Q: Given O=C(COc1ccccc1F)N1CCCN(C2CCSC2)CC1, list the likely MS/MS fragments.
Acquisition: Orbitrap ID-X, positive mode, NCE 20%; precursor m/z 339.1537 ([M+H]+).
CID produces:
Mass: 87.0261 210.0924 253.1346 339.1532
Relative intensity: 18 4 21 100
